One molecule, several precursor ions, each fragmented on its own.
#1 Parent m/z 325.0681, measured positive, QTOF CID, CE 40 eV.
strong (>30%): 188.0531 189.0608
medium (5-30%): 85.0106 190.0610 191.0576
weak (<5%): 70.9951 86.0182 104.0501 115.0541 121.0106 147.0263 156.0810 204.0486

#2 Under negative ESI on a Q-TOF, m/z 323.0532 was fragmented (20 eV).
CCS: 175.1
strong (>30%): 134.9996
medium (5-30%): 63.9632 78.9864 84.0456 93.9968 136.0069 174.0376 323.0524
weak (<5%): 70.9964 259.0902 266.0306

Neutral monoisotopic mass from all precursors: 324.0608 from 325.0681 as [M+H]+, 324.0605 from 323.0532 as [M-H]-.
- Determine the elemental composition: C14H16N2O3S2
- Annotate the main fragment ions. from the [M+H]+ precursor, 189.0608 C11H11NS+, 188.0531 C11H10NS+
- Elucidated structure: CNC(=O)CS(=O)(=O)Cc1sc(-c2ccccc2)nc1C
